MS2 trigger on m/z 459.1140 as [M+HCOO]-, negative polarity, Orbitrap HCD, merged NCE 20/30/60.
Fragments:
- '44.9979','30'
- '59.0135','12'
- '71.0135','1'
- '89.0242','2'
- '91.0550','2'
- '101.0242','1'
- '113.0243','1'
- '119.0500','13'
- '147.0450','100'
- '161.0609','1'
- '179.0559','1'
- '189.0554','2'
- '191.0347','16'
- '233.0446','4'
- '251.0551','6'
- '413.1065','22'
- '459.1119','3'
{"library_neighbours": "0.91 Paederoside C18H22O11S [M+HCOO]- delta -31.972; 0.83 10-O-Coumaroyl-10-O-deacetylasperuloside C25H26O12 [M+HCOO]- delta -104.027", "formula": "C18H22O11", "diagnostic_ions": "59.0135 = acetate or sugar cross-ring ion", "class": "Organic oxygen compounds > Organooxygen compounds > Carbohydrates and carbohydrate conjugates", "groups": "ester; lactone; alcohol; glycoside", "smiles": "CC(=O)OCC1=CC2OC(=O)C3=COC(OC4OC(CO)C(O)C(O)C4O)C1C32", "name": "Asperuloside", "reported_from": "Morinda citrifolia, Paederia scandens, Paederia foetida, among others"}
